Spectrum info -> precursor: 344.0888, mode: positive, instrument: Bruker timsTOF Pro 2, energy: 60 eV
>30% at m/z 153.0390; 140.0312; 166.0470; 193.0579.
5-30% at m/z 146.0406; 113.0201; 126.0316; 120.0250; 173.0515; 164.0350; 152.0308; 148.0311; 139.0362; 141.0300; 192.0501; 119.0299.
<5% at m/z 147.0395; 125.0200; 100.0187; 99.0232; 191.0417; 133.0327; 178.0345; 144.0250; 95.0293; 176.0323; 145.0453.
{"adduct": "[M+H]+", "formula": "C14H15F2N3O3S", "smiles": "C(=O)(CS(=O)(=O)Cc1ccn(-c2ccc(F)cc2F)n1)N(C)C"}
